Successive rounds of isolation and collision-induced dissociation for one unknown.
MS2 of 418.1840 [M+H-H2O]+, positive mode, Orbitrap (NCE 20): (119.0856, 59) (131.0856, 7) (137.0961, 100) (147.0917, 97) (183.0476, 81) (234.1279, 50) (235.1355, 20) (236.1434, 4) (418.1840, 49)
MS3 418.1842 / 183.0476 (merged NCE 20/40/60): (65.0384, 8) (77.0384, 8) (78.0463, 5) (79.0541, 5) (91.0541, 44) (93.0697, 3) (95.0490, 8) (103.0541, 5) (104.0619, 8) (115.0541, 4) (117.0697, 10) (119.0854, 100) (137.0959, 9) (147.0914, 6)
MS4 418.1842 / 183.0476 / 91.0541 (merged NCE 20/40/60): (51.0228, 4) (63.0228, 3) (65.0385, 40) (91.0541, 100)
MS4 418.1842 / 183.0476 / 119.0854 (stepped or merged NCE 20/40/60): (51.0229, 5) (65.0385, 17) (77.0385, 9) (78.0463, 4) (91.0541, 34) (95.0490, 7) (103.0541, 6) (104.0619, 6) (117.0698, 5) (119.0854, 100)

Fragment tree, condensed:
C26H28NO2S+, minus C17H17N gives C9H11O2S+, minus C2H4O2S gives C7H7+
C26H28NO2S+, minus C17H17N gives C9H11O2S+, minus O2S gives C9H11+
Which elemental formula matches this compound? C26H29NO3S
Putative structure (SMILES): Cc1cc(C)c(S(=O)(=O)N2CCCC2C(O)(c2ccccc2)c2ccccc2)c(C)c1
